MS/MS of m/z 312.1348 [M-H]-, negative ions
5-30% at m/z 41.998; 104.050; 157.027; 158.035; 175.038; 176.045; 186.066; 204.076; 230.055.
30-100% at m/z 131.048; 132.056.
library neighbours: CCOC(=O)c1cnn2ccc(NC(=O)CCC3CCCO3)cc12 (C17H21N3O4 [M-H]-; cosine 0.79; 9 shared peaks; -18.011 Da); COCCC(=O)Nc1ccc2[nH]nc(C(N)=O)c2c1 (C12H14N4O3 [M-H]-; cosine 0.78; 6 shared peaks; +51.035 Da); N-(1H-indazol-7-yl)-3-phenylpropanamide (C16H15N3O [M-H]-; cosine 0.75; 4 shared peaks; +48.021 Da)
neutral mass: 313.1426
candidate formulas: C14H23ClF3NO (+0.2 ppm), C17H19N3O3 (-1.8 ppm), C12H28ClN3S2 (+2.4 ppm), C10H16FN9O2 (+3.1 ppm); 18 CHNOPSFCl formulas within 5 ppm
formula: C17H19N3O3
fragments: 230.055 C11H8N3O3-, 204.076 C10H10N3O2-, 175.038 C8H5N3O2-, 158.035 C8H4N3O-, 132.056 C7H6N3-, 131.048 C7H5N3-, 104.050 C7H6N-, 41.998 CNO-
groups: ester, amide, pyridine, pyrazole
smiles: CCOC(=O)c1cnn2ccc(NC(=O)C3CC=CCC3)cc12
instrument: Orbitrap ID-X
collision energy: NCE 60
